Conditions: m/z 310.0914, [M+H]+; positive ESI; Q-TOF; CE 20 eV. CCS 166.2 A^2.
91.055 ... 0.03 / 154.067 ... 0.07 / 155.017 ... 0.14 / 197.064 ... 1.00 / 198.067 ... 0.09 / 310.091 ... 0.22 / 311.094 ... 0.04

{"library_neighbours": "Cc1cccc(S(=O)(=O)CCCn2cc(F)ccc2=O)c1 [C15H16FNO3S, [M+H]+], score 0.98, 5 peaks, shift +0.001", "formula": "C15H16FNO3S", "fragments": "155.017 C7H7O2S+, 154.067 C8H9FNO+", "smiles": "Cc1ccc(S(=O)(=O)CCCn2cc(F)ccc2=O)cc1"}
